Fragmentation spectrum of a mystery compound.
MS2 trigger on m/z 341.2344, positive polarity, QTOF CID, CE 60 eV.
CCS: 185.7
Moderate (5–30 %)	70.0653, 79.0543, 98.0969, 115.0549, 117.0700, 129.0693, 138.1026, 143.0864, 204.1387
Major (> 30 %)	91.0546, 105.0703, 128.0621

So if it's [M+H]+, the molecule itself is 341.2344 - 1.0073 = 340.2271 Da.
How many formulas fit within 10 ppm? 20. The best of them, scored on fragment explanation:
C17H29FN4O2 -1.0 ppm, 84%
C20H28N4O +2.4 ppm, 100%
C13H25FN10 +6.9 ppm, 100%
Peak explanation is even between C20H28N4O and C13H25FN10. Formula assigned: C20H28N4O (+2.4 ppm, RDBE 9).
Annotated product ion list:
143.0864 C11H11+, loss of C9H18N4O
129.0693 C10H9+, loss of C10H20N4O
128.0621 C10H8+, loss of C10H21N4O
105.0703 C8H9+, loss of C12H20N4O
98.0969 C6H12N+, loss of C14H17N3O
91.0546 C7H7+, loss of C13H22N4O
79.0543 C6H7+, loss of C14H22N4O
The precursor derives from [3-phenyl-1-({5H,6H,7H,8H,9H-[1,2,4]triazolo[4,3-a]azepin-3-yl}methyl)piperidin-3-yl]methanol (C20H28N4O), SMILES c1(C2(CO)CCCN(Cc3nnc4n3CCCCC4)C2)ccccc1.
